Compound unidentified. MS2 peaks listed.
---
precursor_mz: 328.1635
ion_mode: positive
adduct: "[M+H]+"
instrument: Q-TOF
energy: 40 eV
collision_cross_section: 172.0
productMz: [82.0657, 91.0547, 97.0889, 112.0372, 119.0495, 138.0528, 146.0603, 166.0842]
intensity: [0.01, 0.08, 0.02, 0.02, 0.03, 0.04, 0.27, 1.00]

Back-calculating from [M+H]+, 328.1635 - 1.0073 yields a neutral mass of 327.1562 Da.
Elemental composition C16H20F3N3O (+1.2 ppm, RDBE 7), picked from 36 formulas within 10 ppm.
Fragment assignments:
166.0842 C7H11F3N+, loss of C9H10N2O
146.0603 C9H8NO+, loss of C7H13F3N2
138.0528 C5H7F3N+, loss of C11H14N2O
91.0547 C7H7+, loss of C9H14F3N3O; benzyl/tropylium
These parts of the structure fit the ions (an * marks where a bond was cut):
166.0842 *C1CCC(C(F)(F)F)N(C)C1
146.0603 *Cc1ccc(OC)c(C#N)c1
Match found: C16H20F3N3O / O(C)c1ccc(CNC2CCC(C(F)(F)F)N(C)C2)cc1C#N
